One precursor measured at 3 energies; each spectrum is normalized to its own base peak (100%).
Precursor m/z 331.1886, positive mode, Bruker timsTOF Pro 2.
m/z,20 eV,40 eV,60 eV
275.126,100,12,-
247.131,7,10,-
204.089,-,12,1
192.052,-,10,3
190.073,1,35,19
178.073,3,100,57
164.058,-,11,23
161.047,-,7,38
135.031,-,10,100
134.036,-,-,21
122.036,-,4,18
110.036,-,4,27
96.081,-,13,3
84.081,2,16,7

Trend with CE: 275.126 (C12H15N6O2+) dominant early, 135.031 (C5H3N4O+) dominant late.
Q: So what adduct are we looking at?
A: [M+H]+
Q: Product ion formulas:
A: 275.126 C12H15N6O2+; 204.089 C9H10N5O+; 192.052 C7H6N5O2+; 190.073 C8H8N5O+; 178.073 C7H8N5O+; 164.058 C6H6N5O+; 161.047 C7H5N4O+; 135.031 C5H3N4O+
Q: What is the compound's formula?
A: C16H22N6O2
Q: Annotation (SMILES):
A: CC(C)(C)n1ncc2c(=O)[nH]c(N3CCN(C4CC4)C(=O)C3)nc21
